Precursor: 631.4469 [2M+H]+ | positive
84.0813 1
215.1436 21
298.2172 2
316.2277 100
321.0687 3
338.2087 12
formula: C20H29NO2
fragments: 316.2277 C20H30NO2+, 215.1436 C15H19O+
smiles: CC1(C)CCC(C)(C)c2cc(C(=O)N3CCCC(O)C3)ccc21
instrument: Bruker timsTOF Pro 2
collision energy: 20/40/60 eV combined
ccs: 256.3
